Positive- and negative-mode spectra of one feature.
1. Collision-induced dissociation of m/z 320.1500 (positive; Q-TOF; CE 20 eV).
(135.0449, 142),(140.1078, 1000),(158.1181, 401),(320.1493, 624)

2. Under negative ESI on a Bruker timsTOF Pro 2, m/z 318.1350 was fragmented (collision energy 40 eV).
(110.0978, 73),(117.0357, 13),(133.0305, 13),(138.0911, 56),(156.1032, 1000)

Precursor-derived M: 319.1427 from 320.1500 as [M+H]+, 319.1423 from 318.1350 as [M-H]-.
- Neutral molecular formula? C17H21NO5
- Key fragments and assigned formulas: from the [M+H]+ precursor, 158.1181 C8H16NO2+; 140.1078 C8H14NO+; 135.0449 C8H7O2+
- Output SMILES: O=C(O)CCC1CCCCN1C(=O)Cc1ccc2c(c1)OCO2
